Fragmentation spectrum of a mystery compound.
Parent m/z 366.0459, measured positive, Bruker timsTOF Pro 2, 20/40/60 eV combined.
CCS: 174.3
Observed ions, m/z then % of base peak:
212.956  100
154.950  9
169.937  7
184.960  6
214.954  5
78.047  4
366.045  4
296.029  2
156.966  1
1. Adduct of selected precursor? [M+H]+
2. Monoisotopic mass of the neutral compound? 365.0375
3. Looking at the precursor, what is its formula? C15H17BrN3O3+
4. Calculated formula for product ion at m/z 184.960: C7H6BrO+
5. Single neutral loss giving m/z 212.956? C7H11N3O
6. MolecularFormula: C15H16BrN3O3
7. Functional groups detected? amide; methoxy; benzene ring; piperidine; aryl bromide
8. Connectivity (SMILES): COc1ccc(C(=O)N2CCCCC2c2ncon2)cc1Br
9. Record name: 1-(3-bromo-4-methoxybenzoyl)-2-(1,2,4-oxadiazol-3-yl)piperidine
